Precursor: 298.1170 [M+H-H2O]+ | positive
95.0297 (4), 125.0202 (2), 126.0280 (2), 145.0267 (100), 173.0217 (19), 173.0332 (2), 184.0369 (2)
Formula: C14H16F3N3O2
Fragments: 145.0267 C7H4F3+
Smiles: CCNC(=O)N1CCNC(=O)C1c1ccccc1C(F)(F)F
Name: N-ethyl-3-oxo-2-[2-(trifluoromethyl)phenyl]piperazine-1-carboxamide
Instrument: Bruker timsTOF Pro 2
Collision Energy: 60 eV
Ccs: 173.2
